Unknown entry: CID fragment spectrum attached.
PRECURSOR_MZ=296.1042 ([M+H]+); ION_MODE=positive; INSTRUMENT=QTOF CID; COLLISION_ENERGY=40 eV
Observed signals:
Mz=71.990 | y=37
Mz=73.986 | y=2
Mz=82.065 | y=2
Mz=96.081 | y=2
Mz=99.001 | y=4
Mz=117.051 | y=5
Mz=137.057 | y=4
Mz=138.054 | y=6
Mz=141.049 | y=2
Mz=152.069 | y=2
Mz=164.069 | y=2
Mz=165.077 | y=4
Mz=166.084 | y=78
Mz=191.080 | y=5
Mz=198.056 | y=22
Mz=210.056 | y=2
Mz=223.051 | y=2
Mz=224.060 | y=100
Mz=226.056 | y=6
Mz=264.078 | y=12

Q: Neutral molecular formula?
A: C11H16F3N3OS
Q: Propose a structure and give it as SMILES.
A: FC(F)(F)CC1CCCN(c2nc(COC)ns2)C1
